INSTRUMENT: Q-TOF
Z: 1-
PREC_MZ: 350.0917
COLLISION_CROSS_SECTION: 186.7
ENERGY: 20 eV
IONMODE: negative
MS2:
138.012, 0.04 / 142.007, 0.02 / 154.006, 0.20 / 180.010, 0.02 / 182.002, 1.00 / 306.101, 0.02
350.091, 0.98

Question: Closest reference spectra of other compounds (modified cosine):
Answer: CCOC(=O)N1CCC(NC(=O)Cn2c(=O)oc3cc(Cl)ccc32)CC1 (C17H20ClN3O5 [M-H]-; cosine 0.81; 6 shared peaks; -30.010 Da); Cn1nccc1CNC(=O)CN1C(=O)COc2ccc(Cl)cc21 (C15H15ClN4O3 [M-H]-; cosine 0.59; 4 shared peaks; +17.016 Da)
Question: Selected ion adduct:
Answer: [M-H]-
Question: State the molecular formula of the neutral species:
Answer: C16H18ClN3O4
Question: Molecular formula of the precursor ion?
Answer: C16H17ClN3O4-
Question: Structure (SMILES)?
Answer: CC(=O)N1CCC(NC(=O)Cn2c(=O)oc3cc(Cl)ccc32)CC1
